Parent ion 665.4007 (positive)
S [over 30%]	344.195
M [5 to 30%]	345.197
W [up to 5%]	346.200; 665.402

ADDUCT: [2M+Na]+
FORMULA: C17H27N3O3
PRECURSOR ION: C34H54N6NaO6+
FRAGMENTS: 344.195 C17H27N3NaO3+
INSTRUMENT: Bruker timsTOF Pro 2
COLLISION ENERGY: stepped 20/40/60 eV
CCS: 252.4
